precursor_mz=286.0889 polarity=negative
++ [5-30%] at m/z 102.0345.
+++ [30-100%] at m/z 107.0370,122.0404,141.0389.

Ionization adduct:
[M-H]-
Neutral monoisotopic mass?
287.0969
Possible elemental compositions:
C10H22ClNO4S (+1.3 ppm), C9H22NO5PS (+1.9 ppm), C13H15F2NO4 (-2.6 ppm); 17 CHNOPSFCl formulas within 5 ppm
Elemental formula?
C13H15F2NO4
What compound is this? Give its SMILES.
CC(C)(C)OC(=O)Nc1ccc(C(F)(F)C(=O)O)cc1
Compound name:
2-(4-((tert-Butoxycarbonyl)amino)phenyl)-2,2-difluoroacetic acid
MS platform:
Orbitrap ID-X
Energy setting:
NCE 60
